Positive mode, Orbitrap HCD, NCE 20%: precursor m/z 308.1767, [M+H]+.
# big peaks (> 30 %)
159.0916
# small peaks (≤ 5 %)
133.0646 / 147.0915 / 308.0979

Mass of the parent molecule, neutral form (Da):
307.1685
Formula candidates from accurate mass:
C11H23ClFN7 (+2.2 ppm), C19H21N3O (+3.1 ppm), C11H22F5N3O (+3.6 ppm), C13H23F2N3O3 (-4.3 ppm); 9 CHNOPSFCl formulas within 5 ppm
Which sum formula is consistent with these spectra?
C19H21N3O
Any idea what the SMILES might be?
CCn1nc(CNC(=O)c2cc(C)cc(C)c2)c2ccccc21
